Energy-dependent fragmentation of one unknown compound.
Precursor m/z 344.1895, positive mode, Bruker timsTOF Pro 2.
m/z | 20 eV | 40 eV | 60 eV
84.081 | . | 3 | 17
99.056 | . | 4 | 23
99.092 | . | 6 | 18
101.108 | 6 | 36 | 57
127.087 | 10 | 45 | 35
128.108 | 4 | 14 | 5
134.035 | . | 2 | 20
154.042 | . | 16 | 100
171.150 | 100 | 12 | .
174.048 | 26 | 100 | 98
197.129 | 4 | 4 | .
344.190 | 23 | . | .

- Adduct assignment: [M+H]+
- Can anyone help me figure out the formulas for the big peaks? 174.048 C6H6F2N3O+, 171.150 C9H19N2O+, 134.035 C6H4N3O+, 128.108 C7H14NO+, 127.087 C6H11N2O+, 101.108 C5H13N2+, 99.092 C5H11N2+, 99.056 C4H7N2O+
- Neutral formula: C15H23F2N5O2
- Top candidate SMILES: CC(C)C(=O)N1CCCN(C(=O)Nc2ccn(CC(F)F)n2)CC1
